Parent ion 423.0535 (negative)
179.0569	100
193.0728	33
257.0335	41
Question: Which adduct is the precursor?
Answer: [M+Cl]-
Question: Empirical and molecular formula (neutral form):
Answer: C17H16N4O5S
Question: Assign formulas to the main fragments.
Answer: 193.0728 C8H9N4O2-, 179.0569 C7H7N4O2-
Question: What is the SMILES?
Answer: Cn1c(=O)c2c(nc(S(C)(=O)=O)n2C)n(CC#Cc2cccc(O)c2)c1=O
Question: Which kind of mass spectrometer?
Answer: Orbitrap ID-X
Question: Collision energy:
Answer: 60% (normalized)
